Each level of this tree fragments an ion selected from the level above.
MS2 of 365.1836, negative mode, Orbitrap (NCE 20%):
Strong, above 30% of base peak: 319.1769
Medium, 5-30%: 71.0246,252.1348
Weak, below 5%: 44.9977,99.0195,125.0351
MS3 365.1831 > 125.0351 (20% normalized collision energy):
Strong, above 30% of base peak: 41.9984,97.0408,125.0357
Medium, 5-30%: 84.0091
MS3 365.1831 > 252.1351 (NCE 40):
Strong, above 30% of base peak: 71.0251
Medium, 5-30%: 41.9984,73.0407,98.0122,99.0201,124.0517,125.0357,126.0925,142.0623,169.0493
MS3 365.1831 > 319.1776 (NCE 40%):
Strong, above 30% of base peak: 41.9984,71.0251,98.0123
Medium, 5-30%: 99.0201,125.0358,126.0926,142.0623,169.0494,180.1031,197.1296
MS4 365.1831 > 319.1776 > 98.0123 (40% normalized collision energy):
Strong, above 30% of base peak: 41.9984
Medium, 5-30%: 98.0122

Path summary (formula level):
C17H25N4O5- -(C12H20N2O3)-> C5H5N2O2-
C17H25N4O5- -(CH2O2)-> C16H23N4O3-
ADDUCT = [M+HCOO]-
FORMULA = C16H24N4O3
SMILES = C1CC1c1noc(CNC(=O)C(C)NC(=O)C2CCCCC2)n1
